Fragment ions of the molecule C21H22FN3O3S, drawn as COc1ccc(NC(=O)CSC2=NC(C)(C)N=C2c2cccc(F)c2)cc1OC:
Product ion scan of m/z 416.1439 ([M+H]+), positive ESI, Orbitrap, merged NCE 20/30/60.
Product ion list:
122.0398 32
148.0555 6
162.0713 14
189.0822 7
190.0899 24
194.0433 11
203.0978 4
235.0700 10
237.0856 7
263.0647 100
268.1001 5
416.1433 27
